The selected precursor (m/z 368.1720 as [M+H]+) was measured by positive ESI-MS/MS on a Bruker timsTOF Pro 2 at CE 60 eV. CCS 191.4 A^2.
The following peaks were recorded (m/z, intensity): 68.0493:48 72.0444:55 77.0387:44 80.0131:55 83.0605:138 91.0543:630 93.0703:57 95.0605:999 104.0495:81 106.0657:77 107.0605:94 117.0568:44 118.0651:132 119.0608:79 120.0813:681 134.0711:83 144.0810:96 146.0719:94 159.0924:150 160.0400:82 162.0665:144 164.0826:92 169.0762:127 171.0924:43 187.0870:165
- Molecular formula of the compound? C19H21N5O3
- Structure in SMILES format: Cc1cccc(N(CCC(N)=O)C(=O)c2cc(Cn3cc(C)cn3)on2)c1
